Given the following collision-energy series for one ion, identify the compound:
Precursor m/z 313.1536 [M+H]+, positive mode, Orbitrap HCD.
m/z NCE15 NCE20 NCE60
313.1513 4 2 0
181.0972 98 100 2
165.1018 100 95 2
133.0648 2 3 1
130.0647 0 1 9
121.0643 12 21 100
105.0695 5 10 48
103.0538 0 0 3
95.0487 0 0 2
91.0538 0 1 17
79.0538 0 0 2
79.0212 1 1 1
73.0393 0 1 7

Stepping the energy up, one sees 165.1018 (C9H13N2O+) lose its lead to 121.0643 (C8H9O+).
{"fragments": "181.0972 C9H13N2O2+; 165.1018 C9H13N2O+; 121.0643 C8H9O+; 105.0695 C8H9+; 91.0538 C7H7+", "formula": "C18H20N2O3", "smiles": "COc1ccc(CC(=O)NNC(=O)CCc2ccccc2)cc1"}
